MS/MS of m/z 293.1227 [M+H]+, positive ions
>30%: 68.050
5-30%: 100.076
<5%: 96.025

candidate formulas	C11H15F3N4O2 (+2.4 ppm), C16H18ClFN2 (+4.0 ppm), C6H16ClF3N8 (+5.4 ppm), C14H14F2N4O (+6.4 ppm); 25 CHNOPSFCl formulas within 10 ppm
formula	C11H15F3N4O2
smiles	COC1CNC(C(=O)Nc2cnn(CC(F)(F)F)c2)C1
instrument	Bruker timsTOF Pro 2
collision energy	60 eV
ccs	164.1
